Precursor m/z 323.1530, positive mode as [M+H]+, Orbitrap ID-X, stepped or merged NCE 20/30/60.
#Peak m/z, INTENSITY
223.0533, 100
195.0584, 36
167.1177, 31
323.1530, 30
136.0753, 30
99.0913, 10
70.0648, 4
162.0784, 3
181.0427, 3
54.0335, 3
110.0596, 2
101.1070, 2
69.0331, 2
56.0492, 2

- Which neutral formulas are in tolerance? C13H24FN2O4P (-0.2 ppm), C14H24ClFN2O3 (-0.7 ppm), C15H22N4O2S (-1.9 ppm), C17H23ClN2O2 (+2.8 ppm), C23H18N2 (-4.0 ppm); 17 CHNOPSFCl formulas within 5 ppm
- State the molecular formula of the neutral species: C15H22N4O2S
- Precursor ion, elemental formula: C15H23N4O2S+
- Ring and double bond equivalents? 7
- Give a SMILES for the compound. Cc1nc2n(c(=O)c1C)C(CC(=O)N1CCN(C)CC1)CS2
